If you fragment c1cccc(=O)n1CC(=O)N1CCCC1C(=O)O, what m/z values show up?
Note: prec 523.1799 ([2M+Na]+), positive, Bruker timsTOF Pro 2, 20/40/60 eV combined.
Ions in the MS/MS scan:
major, above 30% of base peak: 273.0848
moderate, 5-30%: 176.0324 158.0219
CCS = 204.9
